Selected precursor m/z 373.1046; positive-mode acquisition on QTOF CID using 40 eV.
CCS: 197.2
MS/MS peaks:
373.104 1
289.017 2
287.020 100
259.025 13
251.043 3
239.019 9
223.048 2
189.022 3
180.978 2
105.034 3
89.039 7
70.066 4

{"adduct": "[M+H]+", "precursor_ion": "C16H17ClF3N4O+", "diagnostic_ions": "105.034 = benzoyl, 70.066 = pyrrolinium (proline/pyrrolidine immonium)", "formula": "C16H16ClF3N4O", "groups": "amide, secondary amine, benzene ring, pyrrolidine, pyrazole, trifluoromethyl, aryl chloride", "smiles": "O=C(NC1CCNC1)c1ccc(Cn2cc(Cl)c(C(F)(F)F)n2)cc1", "name": "4-{[4-chloro-3-(trifluoromethyl)-1H-pyrazol-1-yl]methyl}-N-(pyrrolidin-3-yl)benzamide"}
